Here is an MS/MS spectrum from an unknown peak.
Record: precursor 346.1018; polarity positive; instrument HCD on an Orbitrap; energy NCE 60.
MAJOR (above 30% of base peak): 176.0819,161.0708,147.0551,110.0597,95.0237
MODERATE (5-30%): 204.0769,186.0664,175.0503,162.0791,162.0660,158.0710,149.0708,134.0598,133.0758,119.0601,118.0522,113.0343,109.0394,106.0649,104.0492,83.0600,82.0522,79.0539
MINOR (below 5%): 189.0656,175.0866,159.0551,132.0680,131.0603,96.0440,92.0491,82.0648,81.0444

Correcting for [M+H]+, the parent compound comes out at 346.1018 - 1.0073 = 345.0945 Da.
Neutral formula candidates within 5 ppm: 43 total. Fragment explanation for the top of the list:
C17H16FN3O2S -0.6 ppm, 100%
C10H16N7O5P -1.5 ppm, 100%
C12H11N9O4 +3.3 ppm, 100%
C16H15N3O6 -4.5 ppm, 100%
No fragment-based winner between C17H16FN3O2S and C12H11N9O4; C17H16FN3O2S is assigned (-0.6 ppm, RDBE 11).
Key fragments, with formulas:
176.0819 C9H10N3O+, loss of C8H7FOS
162.0660 C8H8N3O+, loss of C9H9FOS
161.0708 C9H9N2O+, loss of C8H8FNOS
147.0551 C8H7N2O+, loss of C9H10FNOS
110.0597 C6H8NO+, loss of C11H9FN2OS
This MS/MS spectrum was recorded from o1c(CNC(=O)CSc2ccc(F)cc2)ccc1-c1ccnn1C, which has the formula C17H16FN3O2S.
